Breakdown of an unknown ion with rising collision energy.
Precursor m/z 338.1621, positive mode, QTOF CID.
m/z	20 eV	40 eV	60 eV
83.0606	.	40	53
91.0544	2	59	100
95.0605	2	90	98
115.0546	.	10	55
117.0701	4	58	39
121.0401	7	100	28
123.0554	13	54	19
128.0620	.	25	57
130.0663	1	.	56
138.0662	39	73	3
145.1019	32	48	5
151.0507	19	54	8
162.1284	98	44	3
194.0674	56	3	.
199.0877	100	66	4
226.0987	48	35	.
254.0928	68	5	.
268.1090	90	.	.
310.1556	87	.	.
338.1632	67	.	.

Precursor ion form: [M+H]+
Empirical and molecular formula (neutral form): C18H19N5O2
What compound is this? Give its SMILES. C1(NC(=O)c2nnn3cc(C)[nH]c(=O)c23)(c2ccccc2)CC1(C)C
Give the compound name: N-(2,2-dimethyl-1-phenylcyclopropyl)-6-methyl-4-oxo-4H,5H-[1,2,3]triazolo[1,5-a]pyrazine-3-carboxamide
